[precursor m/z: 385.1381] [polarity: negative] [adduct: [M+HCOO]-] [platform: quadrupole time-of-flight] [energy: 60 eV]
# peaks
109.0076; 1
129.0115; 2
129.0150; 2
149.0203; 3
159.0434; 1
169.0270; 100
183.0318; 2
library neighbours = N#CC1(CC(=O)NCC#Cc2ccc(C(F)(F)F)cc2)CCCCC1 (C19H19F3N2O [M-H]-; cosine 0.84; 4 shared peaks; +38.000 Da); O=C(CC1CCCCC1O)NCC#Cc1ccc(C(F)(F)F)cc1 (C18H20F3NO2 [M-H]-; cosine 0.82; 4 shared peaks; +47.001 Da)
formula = C17H19F3N2O2
fragments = 169.0270 C9H4F3-
rdbe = 8
smiles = CC1(O)CCCN(C(=O)NCC#Cc2cccc(C(F)(F)F)c2)C1
